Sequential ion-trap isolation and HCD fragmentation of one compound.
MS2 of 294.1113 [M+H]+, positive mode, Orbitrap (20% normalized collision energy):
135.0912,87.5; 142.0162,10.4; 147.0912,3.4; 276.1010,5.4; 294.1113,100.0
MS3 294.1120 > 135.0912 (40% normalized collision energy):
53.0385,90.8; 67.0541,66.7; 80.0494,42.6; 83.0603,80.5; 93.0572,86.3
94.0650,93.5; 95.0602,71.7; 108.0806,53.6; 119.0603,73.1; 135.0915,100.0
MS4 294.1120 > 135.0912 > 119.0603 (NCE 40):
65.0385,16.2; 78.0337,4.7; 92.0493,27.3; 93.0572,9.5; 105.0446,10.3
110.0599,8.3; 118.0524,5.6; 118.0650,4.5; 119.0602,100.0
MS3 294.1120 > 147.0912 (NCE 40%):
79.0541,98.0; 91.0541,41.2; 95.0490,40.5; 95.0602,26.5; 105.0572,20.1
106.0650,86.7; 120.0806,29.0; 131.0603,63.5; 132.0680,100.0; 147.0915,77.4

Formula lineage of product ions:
C13H17ClN5O+ -(C5H6ClN3O)-> C8H11N2+ -(CH4)-> C7H7N2+
C13H17ClN5O+ -(C4H6ClN3O)-> C9H11N2+
1. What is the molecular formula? C13H16ClN5O
2. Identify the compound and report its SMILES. C1CN(c2ncncc2Cl)CCC1(O)c1ccnn1C
